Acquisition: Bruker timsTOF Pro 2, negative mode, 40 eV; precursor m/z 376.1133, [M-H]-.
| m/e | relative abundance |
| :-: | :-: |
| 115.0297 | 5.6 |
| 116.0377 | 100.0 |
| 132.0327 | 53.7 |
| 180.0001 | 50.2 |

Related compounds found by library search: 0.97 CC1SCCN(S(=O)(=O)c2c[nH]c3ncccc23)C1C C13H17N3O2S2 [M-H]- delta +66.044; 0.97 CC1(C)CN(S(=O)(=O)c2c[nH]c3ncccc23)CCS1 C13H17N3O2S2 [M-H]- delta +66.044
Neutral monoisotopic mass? 377.1198
Which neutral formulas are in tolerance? C21H19N3O2S (+2.1 ppm), C20H24ClNO2S (-2.8 ppm), C16H19F4N3OS (+5.5 ppm), C18H23N3O2S2 (-6.9 ppm), C20H18F3NO3 (-8.8 ppm); 117 CHNOPSFCl formulas within 10 ppm
Identify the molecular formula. C21H19N3O2S
Parent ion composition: C21H18N3O2S-
Compound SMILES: c1cccc(CCN(c2ccccc2)S(=O)(=O)c2c[nH]c3ncccc23)c1
